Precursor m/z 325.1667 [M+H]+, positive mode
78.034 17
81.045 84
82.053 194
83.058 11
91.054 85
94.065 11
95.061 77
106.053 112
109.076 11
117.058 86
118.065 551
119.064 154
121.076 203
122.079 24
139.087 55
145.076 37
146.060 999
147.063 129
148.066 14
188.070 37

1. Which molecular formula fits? C18H20N4O2
2. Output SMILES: c1ccccc1N1CC(C(=O)NC2CCc3nccn3C2)CC1=O
3. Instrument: Bruker timsTOF Pro 2
4. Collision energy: 60 eV
5. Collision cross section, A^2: 185.4
